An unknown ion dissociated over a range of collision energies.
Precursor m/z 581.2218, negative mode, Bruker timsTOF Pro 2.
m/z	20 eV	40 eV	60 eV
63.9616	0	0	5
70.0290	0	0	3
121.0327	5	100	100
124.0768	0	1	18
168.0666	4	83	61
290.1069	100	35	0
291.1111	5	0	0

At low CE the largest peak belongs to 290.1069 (C12H20NO5S-); by high CE, 121.0327 (C4H9O2S-) is largest.
1. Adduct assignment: [2M-H]-
2. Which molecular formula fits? C12H21NO5S
3. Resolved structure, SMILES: O=C(CCS(=O)(=O)CC(C)C)N1CCC(C(=O)O)C1
4. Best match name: 1-[3-(2-methylpropanesulfonyl)propanoyl]pyrrolidine-3-carboxylic acid
